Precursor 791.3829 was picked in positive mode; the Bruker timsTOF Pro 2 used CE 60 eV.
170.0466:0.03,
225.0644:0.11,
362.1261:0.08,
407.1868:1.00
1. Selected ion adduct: [2M+Na]+
2. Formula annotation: C21H25FN4O2
